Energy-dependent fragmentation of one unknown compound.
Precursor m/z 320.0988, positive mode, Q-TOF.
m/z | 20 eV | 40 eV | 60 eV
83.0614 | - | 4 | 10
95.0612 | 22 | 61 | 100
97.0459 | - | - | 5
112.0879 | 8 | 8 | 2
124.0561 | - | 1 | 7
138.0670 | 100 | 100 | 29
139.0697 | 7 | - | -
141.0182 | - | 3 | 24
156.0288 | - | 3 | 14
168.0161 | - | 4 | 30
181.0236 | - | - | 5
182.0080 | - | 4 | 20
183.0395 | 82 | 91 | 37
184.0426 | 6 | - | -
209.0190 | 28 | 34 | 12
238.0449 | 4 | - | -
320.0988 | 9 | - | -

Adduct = [M+H]+
Fragments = 209.0190 C9H6FN2OS+, 183.0395 C8H8FN2S+, 168.0161 C7H5FN2S+, 138.0670 C6H8N3O+, 83.0614 C4H7N2+
Formula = C14H14FN5OS
Name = 3-(5-fluoro-6-methyl-1,3-benzothiazol-2-yl)-1-[(1-methyl-1H-pyrazol-5-yl)methyl]urea
Smiles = C(NC(=O)Nc1nc2cc(F)c(C)cc2s1)c1ccnn1C
